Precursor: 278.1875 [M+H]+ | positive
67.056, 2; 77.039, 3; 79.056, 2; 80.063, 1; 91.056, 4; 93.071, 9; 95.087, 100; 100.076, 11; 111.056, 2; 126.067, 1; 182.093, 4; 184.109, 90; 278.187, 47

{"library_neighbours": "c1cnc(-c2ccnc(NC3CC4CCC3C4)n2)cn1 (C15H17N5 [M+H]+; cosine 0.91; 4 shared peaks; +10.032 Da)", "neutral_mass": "277.1790", "candidate_formulas": "C13H28NO3P (-1.6 ppm), C8H23N9S (+1.8 ppm), C15H23N3O2 (+4.3 ppm); 9 CHNOPSFCl formulas within 10 ppm", "formula": "C15H23N3O2", "diagnostic_ions": "100.076 = methylene-morpholinium", "name": "(2R,6R)-4-[(cyclohex-1-en-1-yl)methyl]-2-methyl-6-(3-methyl-1,2,4-oxadiazol-5-yl)morpholine", "smiles": "Cc1noc(C2CN(CC3=CCCCC3)CC(C)O2)n1", "instrument": "Bruker timsTOF Pro 2", "collision_energy": "20/40/60 eV combined"}
